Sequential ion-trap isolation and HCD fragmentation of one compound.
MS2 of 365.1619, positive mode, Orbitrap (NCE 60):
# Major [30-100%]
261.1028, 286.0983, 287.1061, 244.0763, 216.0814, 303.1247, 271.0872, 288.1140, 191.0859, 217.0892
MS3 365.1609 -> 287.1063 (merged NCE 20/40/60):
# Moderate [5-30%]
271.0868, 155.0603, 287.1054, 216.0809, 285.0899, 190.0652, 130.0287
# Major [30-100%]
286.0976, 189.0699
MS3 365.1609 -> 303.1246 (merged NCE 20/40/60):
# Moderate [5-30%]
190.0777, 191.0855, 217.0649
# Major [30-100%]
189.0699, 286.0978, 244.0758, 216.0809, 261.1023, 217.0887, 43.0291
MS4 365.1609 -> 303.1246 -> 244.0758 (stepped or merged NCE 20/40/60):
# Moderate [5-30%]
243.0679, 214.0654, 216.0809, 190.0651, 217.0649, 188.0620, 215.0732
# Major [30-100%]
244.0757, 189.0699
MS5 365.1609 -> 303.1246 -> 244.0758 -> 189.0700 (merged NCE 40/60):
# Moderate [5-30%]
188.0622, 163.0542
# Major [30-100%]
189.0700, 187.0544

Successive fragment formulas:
C20H21N4O3+ -(C2H6O2)-> C18H15N4O+ -(CH5N3)-> C17H10NO+ -(C2HNO)-> C15H9+
Adduct	[M+H]+
Formula	C20H20N4O3
Smiles	CON=C(N)c1ccc(-c2ccc(-c3ccc(C(N)=NOC)cc3)o2)cc1
